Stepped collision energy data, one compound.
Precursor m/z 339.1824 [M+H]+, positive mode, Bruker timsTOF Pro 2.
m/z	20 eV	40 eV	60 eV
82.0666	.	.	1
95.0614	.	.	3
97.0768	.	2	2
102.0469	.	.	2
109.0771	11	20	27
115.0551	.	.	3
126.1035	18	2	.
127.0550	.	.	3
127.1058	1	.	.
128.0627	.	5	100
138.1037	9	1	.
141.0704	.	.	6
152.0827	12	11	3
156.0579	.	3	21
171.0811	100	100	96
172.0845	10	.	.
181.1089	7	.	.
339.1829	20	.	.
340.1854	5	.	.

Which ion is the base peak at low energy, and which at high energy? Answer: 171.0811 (C12H11O+) and 128.0627 (C10H8+), respectively.
FRAGMENTS: 171.0811 C12H11O+, 152.0827 C7H10N3O+, 128.0627 C10H8+, 126.1035 C6H12N3+, 109.0771 C6H9N2+
FORMULA: C19H22N4O2
SMILES: COc1ccc2cc(CNC(=O)NCCc3ccnn3C)ccc2c1
